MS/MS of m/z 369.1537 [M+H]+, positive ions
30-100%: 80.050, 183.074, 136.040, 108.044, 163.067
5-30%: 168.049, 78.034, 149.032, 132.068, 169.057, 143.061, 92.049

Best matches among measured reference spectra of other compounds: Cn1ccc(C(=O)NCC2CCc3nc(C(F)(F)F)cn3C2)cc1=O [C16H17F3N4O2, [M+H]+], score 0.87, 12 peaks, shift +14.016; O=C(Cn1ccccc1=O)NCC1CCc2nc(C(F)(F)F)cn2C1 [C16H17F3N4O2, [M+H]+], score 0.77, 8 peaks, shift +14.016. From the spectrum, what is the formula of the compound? C17H19F3N4O2. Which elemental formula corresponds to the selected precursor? C17H20F3N4O2+. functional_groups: amide, pyridine, imidazole, trifluoromethyl. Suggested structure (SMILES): CN(CC1CCc2nc(C(F)(F)F)cn2C1)C(=O)c1ccn(C)c(=O)c1. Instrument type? Bruker timsTOF Pro 2. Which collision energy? 60 eV. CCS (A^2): 173.0.
